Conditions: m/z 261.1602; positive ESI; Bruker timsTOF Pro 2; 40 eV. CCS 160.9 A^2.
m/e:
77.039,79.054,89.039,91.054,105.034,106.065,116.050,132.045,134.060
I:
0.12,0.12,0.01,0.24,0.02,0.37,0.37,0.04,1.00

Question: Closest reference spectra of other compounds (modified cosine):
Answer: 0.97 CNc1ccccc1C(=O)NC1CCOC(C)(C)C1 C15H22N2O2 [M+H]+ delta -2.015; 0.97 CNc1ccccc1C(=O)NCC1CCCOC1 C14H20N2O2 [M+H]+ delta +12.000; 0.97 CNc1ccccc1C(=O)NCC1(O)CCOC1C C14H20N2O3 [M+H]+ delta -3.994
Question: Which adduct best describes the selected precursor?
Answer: [M+H]+
Question: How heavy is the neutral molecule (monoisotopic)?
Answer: 260.1525
Question: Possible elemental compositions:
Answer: C15H20N2O2 (+1.7 ppm), C14H25ClO2 (-5.3 ppm), C8H17FN8O (+7.6 ppm); 8 CHNOPSFCl formulas within 10 ppm
Question: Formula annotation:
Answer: C15H20N2O2
Question: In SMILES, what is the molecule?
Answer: CNc1ccccc1C(=O)N1CCOC2CCCC21
